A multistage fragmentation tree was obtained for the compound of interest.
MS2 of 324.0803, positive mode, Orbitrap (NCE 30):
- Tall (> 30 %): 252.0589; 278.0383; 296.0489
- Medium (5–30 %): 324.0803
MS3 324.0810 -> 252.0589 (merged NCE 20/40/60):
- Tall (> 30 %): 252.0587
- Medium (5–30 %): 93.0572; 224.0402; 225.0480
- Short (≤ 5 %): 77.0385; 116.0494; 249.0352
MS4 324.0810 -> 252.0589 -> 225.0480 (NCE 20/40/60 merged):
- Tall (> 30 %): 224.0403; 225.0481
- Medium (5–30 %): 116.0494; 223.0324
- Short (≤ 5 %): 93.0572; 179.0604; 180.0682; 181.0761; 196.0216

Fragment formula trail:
C17H14N3O2S+ -(C3H4O2)-> C14H10N3S+ -(CHN)-> C13H9N2S+
Ion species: [M+H]+. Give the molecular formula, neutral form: C17H13N3O2S. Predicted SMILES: CCOC(=O)c1sc2nccc3c2c1N=CN3c1ccccc1.
